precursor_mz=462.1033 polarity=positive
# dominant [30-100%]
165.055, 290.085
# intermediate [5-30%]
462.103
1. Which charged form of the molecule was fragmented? [M+H]+
2. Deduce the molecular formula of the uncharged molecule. C22H23NO6S2
3. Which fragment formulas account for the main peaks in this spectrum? 290.085 C15H16NO3S+, 165.055 C9H9O3+
4. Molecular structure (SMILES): COc1ccc(S(=O)(=O)C(CNC(=O)c2cccc(OC)c2OC)c2cccs2)cc1
5. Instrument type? Orbitrap ID-X
6. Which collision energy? NCE 15
